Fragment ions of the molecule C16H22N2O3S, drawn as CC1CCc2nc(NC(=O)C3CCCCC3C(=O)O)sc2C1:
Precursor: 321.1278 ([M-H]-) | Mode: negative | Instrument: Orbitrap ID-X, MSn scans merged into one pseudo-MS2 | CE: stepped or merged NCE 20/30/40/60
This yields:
321.1266 130 C16H21N2O3S-
167.0644 982 C8H11N2S-
153.0553 805 C8H9O3-
140.0538 151 C7H10NS-
125.0608 79 C7H9O2-
125.0305 51 C6H7NS-
109.0659 999 C7H9O-
57.9755 125
